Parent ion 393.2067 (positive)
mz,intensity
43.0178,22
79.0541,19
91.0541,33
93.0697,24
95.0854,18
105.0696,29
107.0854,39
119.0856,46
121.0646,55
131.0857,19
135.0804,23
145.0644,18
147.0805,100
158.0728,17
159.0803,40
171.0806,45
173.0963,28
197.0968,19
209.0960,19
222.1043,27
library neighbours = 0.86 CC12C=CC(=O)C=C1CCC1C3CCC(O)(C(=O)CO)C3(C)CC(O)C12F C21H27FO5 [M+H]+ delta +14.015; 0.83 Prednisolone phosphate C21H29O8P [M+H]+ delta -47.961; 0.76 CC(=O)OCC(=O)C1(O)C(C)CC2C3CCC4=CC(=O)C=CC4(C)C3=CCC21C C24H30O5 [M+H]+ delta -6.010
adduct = [M+H]+
candidate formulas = C18H28N6O2S (-0.1 ppm), C17H30ClFN4O3 (+1.0 ppm), C22H29FO5 (-1.2 ppm), C25H28O4 (+1.7 ppm); 37 CHNOPSFCl formulas within 5 ppm
formula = C22H29FO5
fragments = 147.0805 C10H11O+, 121.0646 C8H9O+, 119.0856 C9H11+
instrument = Orbitrap ID-X
collision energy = NCE 60%
